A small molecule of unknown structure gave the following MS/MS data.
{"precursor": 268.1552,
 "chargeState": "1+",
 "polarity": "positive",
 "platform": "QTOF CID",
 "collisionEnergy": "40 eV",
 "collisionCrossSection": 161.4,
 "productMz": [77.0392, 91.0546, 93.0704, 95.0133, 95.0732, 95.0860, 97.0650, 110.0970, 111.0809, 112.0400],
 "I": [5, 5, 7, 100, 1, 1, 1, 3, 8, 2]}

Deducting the [M+H]+ adduct from the precursor gives 268.1552 - 1.0073 = 267.1479 Da.
Within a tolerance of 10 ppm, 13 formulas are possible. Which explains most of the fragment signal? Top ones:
C11H22FNO5 -1.0 ppm, 81%
C15H17N5 -1.8 ppm, 23%
C14H21NO4 +3.2 ppm, 100%
C12H18FN5O -6.0 ppm, 99%
C7H18FN7O3 +9.0 ppm, 91%
C12H18FN5O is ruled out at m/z 112.0400, a fragment that C14H21NO4 explains as C5H6NO2+.
Of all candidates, C14H21NO4 explains the product ions best (+3.2 ppm, RDBE 5).
Observed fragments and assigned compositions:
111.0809 C7H11O+, loss of C7H11NO3
95.0133 C5H3O2+, loss of C9H19NO2
93.0704 C7H9+, loss of C7H13NO4
91.0546 C7H7+, loss of C7H15NO4
77.0392 C6H5+, loss of C8H17NO4
Rough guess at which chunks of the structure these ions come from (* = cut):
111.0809 *CC1(O)CC(*)C1(C)C
95.0133 *C(=O)c1ccoc1
Output: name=N-[(3-ethoxy-1-hydroxy-2,2-dimethylcyclobutyl)methyl]furan-3-carboxamide; formula=C14H21NO4; smiles=CCOC1CC(O)(CNC(=O)c2ccoc2)C1(C)C
